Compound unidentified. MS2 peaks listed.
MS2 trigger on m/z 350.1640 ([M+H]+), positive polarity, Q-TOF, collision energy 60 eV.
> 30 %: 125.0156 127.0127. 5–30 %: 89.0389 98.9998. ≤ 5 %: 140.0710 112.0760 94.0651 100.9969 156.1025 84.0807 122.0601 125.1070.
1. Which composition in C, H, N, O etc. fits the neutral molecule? C18H24ClN3O2
2. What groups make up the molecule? amide, lactam, tertiary amine, benzene ring, piperazine, aryl chloride
3. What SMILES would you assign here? CN1CCC(C(=O)N2CCN(Cc3ccc(Cl)cc3)CC2)CC1=O
